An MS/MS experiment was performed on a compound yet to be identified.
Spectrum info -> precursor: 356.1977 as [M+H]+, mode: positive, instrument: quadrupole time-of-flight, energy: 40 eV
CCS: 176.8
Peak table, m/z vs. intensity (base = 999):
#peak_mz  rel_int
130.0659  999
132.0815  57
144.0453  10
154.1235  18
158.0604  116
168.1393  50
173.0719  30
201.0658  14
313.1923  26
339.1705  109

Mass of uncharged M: 355.1896. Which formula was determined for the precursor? C20H26N3O3+. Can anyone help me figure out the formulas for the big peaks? 339.1705 C20H23N2O3+, 168.1393 C10H18NO+, 158.0604 C10H8NO+, 132.0815 C9H10N+, 130.0659 C9H8N+. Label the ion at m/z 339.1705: C20H23N2O3+. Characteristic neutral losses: H3N (ammonia) to 339.1705. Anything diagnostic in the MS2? 130.0659 = indolylmethyl (quinolinium). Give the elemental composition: C20H25N3O3. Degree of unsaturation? 10. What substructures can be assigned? amide, benzene ring, indole, pyrrolidine. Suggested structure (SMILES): NC(=O)c1cn(CC(=O)N2CCC(C3CCOCC3)C2)c2ccccc12.
